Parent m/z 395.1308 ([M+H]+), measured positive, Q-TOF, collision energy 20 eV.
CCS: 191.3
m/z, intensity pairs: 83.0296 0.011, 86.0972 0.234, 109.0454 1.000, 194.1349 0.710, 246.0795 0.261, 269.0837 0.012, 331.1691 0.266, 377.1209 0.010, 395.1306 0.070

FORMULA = C16H19FN6O3S
SMILES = CC(C)(C)C(NS(=O)(=O)Cc1ccc(F)cc1)c1nc(-c2nnc[nH]2)no1
